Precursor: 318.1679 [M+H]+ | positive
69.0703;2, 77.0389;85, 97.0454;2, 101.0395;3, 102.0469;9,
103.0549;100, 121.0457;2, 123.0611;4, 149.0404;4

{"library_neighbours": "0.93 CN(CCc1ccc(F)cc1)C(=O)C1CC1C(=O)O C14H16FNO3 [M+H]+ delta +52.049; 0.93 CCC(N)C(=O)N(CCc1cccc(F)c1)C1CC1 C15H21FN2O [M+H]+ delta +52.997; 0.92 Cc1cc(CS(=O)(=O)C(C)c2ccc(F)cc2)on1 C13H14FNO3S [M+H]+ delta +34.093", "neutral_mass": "317.1603", "formula": "C16H22F3NO2", "diagnostic_ions": "77.0389 = phenyl", "groups": "secondary amine, benzene ring, trifluoromethyl", "smiles": "CC1CC(NC(C)c2ccccc2OC(F)(F)F)CC(C)O1", "instrument": "Bruker timsTOF Pro 2", "collision_energy": "60 eV", "ccs": "168.6"}
